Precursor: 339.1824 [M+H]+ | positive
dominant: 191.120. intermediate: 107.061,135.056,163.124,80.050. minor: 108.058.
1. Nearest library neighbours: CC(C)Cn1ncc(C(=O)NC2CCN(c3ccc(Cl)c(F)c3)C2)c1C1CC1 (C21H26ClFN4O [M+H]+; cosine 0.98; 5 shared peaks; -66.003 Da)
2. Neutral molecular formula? C19H22N4O2
3. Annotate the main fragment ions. 191.120 C11H15N2O+, 163.124 C10H15N2+, 135.056 C7H7N2O+, 107.061 C6H7N2+
4. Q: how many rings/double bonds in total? 11
5. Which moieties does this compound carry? amide, benzene ring, pyrazole
6. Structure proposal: CC(C)Cn1ncc(C(=O)NCc2nc3ccccc3o2)c1C1CC1
7. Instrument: Bruker timsTOF Pro 2
8. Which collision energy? stepped 20/40/60 eV
9. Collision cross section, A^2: 186.8
